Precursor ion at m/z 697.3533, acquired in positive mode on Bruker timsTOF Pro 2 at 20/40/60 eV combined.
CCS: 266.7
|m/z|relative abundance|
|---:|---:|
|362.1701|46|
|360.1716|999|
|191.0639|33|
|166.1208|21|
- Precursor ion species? [2M+Na]+
- Formula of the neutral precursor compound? C17H27N3O2S
- Calculated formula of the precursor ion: C34H54N6NaO4S2+
- SMILES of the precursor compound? Cc1cnc(C(NC(=O)NCC2(O)CCCCCC2)C2CC2)s1
